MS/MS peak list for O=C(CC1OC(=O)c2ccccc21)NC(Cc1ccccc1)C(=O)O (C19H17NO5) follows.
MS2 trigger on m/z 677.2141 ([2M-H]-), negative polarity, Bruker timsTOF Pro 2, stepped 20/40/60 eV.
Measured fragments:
[118.0654,128] C8H8N-
[164.0748,120]
[165.0763,115]
[250.1230,64] C17H16NO-
[338.1033,1000] C19H16NO5-
